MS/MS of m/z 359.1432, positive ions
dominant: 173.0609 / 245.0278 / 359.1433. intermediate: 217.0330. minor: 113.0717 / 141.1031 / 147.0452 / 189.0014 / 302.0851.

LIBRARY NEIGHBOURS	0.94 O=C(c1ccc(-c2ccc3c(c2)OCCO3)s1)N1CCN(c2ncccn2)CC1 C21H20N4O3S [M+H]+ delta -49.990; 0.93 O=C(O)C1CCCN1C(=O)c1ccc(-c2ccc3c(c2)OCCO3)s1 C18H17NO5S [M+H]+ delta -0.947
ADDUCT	[M+H]+
FORMULA	C19H22N2O3S
SMILES	CN1CCCN(C(=O)c2ccc(-c3ccc4c(c3)OCCO4)s2)CC1
INSTRUMENT	Bruker timsTOF Pro 2
COLLISION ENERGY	20/40/60 eV combined
CCS	191.8
